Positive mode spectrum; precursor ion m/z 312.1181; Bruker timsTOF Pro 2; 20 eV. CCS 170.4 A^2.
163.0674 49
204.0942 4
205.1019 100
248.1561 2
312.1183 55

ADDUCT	[M+H]+
NEUTRAL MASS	311.1104
CANDIDATE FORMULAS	C22H14FN (-0.7 ppm), C14H18FN3O2S (+1.4 ppm), C11H19F2N3O3S (-2.2 ppm), C14H21N3OS2 (-5.7 ppm); 37 CHNOPSFCl formulas within 10 ppm
FORMULA	C14H18FN3O2S
FRAGMENTS	204.0942 C11H11FN3+, 163.0674 C9H8FN2+
NAME	3-fluoro-4-[4-(propane-1-sulfonyl)piperazin-1-yl]benzonitrile
SMILES	CCCS(=O)(=O)N1CCN(c2ccc(C#N)cc2F)CC1
